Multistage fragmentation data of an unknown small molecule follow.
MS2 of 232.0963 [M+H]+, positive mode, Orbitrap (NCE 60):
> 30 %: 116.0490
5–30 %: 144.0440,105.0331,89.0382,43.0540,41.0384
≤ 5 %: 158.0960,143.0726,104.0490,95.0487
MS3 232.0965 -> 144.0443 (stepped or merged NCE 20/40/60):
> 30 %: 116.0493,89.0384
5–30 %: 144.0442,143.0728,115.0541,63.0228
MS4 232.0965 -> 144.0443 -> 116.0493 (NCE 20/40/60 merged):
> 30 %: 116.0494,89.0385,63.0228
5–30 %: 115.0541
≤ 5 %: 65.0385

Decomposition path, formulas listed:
C13H14NO3+ -(C4H8O2)-> C9H6NO+ -(CO)-> C8H6N+
Q: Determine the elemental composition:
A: C13H13NO3
Q: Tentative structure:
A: c1cccc(-c2nc(C(=O)O)c(C(C)C)o2)c1
